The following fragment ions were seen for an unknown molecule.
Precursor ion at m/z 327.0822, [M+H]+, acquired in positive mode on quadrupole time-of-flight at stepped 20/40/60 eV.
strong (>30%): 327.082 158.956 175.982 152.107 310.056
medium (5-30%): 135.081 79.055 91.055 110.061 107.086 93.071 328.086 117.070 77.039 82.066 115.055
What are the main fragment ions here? 175.982 C4H7BrN3+, 158.956 C4H4BrN2+, 152.107 C9H14NO+
m/z 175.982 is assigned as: C4H7BrN3+
How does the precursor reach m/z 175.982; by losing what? C9H13NO
Which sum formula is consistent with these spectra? C13H19BrN4O
Q: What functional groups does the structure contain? amide; primary amine; pyrazole; aryl bromide
Best-matching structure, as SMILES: NC1CCC2(CC1)CC2C(=O)NCc1[nH]ncc1Br
